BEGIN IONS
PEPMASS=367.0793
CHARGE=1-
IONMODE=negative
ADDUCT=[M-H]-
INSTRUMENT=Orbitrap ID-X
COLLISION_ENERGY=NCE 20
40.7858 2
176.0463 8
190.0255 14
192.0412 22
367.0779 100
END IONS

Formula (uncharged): C16H12N6O5
Predicted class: Organoheterocyclic compounds / Benzimidazoles
In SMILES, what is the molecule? O=[N+]([O-])c1ccc2nc(COCc3nc4ccc([N+](=O)[O-])cc4[nH]3)[nH]c2c1
